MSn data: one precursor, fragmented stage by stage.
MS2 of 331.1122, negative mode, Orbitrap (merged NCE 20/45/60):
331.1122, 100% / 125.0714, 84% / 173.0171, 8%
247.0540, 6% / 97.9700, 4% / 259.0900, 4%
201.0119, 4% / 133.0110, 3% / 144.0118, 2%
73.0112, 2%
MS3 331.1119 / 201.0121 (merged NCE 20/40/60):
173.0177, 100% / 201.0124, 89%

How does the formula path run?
C17H19N2O3S-, minus C7H14O2 gives C10H5N2OS-
{"adduct": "[M-H]-", "formula": "C17H20N2O3S", "smiles": "CCCCC(=O)Nc1nc(-c2ccccc2)c(C(=O)OCC)s1"}
